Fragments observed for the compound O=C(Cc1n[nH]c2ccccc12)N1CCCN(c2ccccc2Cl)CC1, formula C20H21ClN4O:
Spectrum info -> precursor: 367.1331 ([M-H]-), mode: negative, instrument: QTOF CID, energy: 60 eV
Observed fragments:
m/z,Abundance,annotation
101.0387,1.00,C8H5-
129.0453,0.08,C8H5N2-
131.0615,0.81,C8H7N2-
143.0617,0.04,C9H7N2-
157.0419,0.08,
